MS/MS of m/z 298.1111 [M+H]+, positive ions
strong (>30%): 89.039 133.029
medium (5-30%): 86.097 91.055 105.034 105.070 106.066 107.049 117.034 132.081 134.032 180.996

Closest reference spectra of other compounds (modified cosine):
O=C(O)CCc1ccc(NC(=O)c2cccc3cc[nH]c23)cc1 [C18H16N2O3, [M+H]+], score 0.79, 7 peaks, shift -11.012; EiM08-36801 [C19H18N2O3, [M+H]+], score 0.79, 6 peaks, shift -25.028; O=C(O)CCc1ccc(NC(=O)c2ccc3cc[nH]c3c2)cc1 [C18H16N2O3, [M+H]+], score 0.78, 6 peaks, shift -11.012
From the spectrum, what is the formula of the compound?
C14H19NO4S
Record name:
N-butyl-N-(2-hydroxyethyl)-1-benzofuran-2-sulfonamide
In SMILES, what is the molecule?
CCCCN(CCO)S(=O)(=O)c1cc2ccccc2o1
MS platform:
Bruker timsTOF Pro 2
Energy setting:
40 eV
CCS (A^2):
163.6
